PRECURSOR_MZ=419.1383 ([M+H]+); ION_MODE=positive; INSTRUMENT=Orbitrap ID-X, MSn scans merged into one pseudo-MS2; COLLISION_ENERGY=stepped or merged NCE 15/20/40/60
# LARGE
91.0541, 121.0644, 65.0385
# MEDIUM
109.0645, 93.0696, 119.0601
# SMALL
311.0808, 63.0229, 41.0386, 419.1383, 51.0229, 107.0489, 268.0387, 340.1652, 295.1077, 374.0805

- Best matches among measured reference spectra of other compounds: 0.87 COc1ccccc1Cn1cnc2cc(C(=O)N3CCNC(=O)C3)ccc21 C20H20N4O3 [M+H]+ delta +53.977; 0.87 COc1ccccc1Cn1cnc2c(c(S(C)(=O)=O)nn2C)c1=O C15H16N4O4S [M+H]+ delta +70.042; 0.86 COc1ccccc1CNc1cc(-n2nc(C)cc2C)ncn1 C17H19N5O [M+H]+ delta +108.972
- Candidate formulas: C19H22N4O5S (-0.2 ppm), C11H24ClFN8O4S (-0.8 ppm), C25H20F2N2S (-1.2 ppm), C19H28ClFN2OS2 (-1.3 ppm), C14H23ClF4N6S (-4.6 ppm); 99 CHNOPSFCl formulas within 5 ppm
- Give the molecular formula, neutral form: C19H22N4O5S
- Any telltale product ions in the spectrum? 91.0541 = benzyl/tropylium
- Ring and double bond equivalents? 11
- Name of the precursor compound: 5-(4-{[(2-METHOXYPHENYL)METHYL]SULFAMOYL}-5-METHYLFURAN-2-YL)-N,N-DIMETHYL-1H-PYRAZOLE-4-CARBOXAMIDE
- In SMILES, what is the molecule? COc1ccccc1CNS(=O)(=O)c1cc(-c2[nH]ncc2C(=O)N(C)C)oc1C
